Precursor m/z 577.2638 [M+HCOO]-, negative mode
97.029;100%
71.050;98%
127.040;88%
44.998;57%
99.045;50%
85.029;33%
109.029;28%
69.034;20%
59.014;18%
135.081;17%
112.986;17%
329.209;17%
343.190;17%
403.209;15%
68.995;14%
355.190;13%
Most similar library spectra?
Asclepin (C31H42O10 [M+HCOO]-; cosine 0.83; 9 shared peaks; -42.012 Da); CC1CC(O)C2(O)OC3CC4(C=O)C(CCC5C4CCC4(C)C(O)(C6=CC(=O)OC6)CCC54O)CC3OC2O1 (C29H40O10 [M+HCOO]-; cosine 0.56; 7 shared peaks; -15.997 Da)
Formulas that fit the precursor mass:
C24H39F6N2O2P (+0.5 ppm), C22H45FN2O7S2 (+0.7 ppm), C20H37ClF4N8O2 (-1.5 ppm), C29H40O9 (-3.1 ppm), C17H38ClF5N8O3 (-3.7 ppm); 141 CHNOPSFCl formulas within 5 ppm
Formula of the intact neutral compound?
C29H40O9
Annotated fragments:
127.040 C6H7O3-, 99.045 C5H7O2-, 97.029 C5H5O2-, 71.050 C4H7O-, 44.998 CHO2-
Are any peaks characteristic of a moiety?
59.014 = acetate or sugar cross-ring ion
Which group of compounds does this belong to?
Lipids and lipid-like molecules > Steroids and steroid derivatives > Steroid lactones
Can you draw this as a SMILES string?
OC12CCC(C3=CC(=O)OC3)C1(C)CCC1C2CCC2CC3OC4OC(C)CC(O)C4(O)OC3CC21C=O
Instrument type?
Orbitrap ID-X
CE:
60% (normalized)
